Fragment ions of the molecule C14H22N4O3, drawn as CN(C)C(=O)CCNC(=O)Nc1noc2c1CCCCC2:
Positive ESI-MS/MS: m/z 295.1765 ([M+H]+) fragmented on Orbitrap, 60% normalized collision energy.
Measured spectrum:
+++ 30-100%: 72.0441 [C3H6NO+], 100.0754 [C5H10NO+] | ++ 5-30%: 46.0649 [C2H8N+], 55.0176 [C3H3O+], 67.0539 [C5H7+], 79.0539, 81.0696, 91.0540, 97.0394 [C4H5N2O+], 108.0806 [C7H10N+], 153.1021 [C8H13N2O+], 179.0817 [C9H11N2O2+]
